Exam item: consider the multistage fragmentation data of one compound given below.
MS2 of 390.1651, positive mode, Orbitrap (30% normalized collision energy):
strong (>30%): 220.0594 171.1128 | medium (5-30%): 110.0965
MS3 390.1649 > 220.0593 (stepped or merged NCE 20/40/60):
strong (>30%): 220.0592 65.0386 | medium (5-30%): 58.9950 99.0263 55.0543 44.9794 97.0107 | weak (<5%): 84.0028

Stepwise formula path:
C20H25FN3O2S+ -(C8H14N2O2)-> C12H11FNS+
{"adduct": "[M+H]+", "formula": "C20H24FN3O2S", "name": "Ibiglustat", "smiles": "CC(C)(NC(=O)OC1CN2CCC1CC2)c1csc(-c2ccc(F)cc2)n1"}
